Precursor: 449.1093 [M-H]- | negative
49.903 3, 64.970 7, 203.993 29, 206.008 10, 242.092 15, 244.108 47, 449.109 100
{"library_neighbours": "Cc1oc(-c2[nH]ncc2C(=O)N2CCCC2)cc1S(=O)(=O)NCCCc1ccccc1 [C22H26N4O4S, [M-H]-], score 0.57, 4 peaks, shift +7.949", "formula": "C20H20F2N4O4S", "fragments": "244.108 C13H14N3O2-; 242.092 C13H12N3O2-; 64.970 HO2S-", "groups": "amide, sulfonamide, benzene ring, pyrrolidine, furan, pyrazole, aryl fluoride", "name": "N-[(2,5-DIFLUOROPHENYL)METHYL]-2-METHYL-5-[4-(PYRROLIDINE-1-CARBONYL)-1H-PYRAZOL-5-YL]FURAN-3-SULFONAMIDE", "smiles": "Cc1oc(-c2[nH]ncc2C(=O)N2CCCC2)cc1S(=O)(=O)NCc1cc(F)ccc1F", "instrument": "Orbitrap ID-X", "collision_energy": "NCE 20%"}
